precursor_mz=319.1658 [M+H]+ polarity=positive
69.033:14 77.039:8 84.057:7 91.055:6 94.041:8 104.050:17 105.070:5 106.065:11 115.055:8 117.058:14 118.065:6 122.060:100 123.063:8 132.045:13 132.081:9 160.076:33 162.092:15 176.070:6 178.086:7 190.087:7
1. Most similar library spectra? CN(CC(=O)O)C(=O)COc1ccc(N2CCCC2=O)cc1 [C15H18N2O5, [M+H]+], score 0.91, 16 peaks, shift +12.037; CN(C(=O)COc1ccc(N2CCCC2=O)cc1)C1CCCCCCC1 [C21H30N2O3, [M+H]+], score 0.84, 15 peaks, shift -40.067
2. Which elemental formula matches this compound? C17H22N2O4
3. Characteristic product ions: 77.039 = phenyl
4. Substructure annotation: amide; lactam; benzene ring
5. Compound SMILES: O=C(COc1ccc(N2CCCC2=O)cc1)NCC1CCCO1
6. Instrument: Bruker timsTOF Pro 2
7. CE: 60 eV
8. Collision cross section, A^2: 172.3
